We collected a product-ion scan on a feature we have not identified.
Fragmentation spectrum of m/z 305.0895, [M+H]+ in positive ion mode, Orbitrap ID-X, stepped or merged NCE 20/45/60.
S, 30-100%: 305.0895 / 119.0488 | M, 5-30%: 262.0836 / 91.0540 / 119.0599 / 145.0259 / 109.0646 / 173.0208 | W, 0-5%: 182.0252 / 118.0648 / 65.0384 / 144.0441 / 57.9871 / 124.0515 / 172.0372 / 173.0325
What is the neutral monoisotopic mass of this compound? 304.0823
Precursor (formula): C16H12F3N2O+
What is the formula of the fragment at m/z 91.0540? C7H7+
Molecular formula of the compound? C16H11F3N2O
What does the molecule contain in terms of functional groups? benzene ring, trifluoromethyl
Proposed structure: Cc1ccc(-c2nnc(-c3ccc(C(F)(F)F)cc3)o2)cc1
Q: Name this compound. 2-(4-methylphenyl)-5-[4-(trifluoromethyl)phenyl]-1,3,4-oxadiazole
